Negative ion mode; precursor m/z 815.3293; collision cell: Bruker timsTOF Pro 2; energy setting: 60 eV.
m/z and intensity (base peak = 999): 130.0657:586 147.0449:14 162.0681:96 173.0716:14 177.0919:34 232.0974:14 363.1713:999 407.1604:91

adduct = [2M-H]-
formula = C23H24N2O5
groups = carboxylic acid; amide; methoxy; benzene ring; indole
smiles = COc1cc2c(cc1OC)C(CC(=O)O)N(C(=O)c1cc3ccccc3n1C)CC2
